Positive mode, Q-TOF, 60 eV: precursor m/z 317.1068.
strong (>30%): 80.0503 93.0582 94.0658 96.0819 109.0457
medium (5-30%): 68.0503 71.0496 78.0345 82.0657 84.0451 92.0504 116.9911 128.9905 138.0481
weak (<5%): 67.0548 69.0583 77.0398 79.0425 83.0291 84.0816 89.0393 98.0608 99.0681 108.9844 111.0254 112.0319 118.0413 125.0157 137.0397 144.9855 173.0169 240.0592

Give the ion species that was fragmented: [M+H]+. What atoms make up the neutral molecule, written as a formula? C14H18ClFN2O3. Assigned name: (2S,4S)-1-[2-(2-chloro-4-fluorophenoxy)ethyl]-4-methoxypyrrolidine-2-carboxamide. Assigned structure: COC1CC(C(N)=O)N(CCOc2ccc(F)cc2Cl)C1.
